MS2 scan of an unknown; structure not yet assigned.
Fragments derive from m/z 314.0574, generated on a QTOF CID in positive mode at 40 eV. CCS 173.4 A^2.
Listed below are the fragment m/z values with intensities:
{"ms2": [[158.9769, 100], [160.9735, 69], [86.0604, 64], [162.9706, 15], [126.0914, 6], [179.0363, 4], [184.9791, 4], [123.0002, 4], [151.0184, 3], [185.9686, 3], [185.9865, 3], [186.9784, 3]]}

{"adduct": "[M+H]+", "formula": "C12H13Cl2N5O", "smiles": "CCNC(=O)Cn1nnc(Cc2ccc(Cl)c(Cl)c2)n1"}
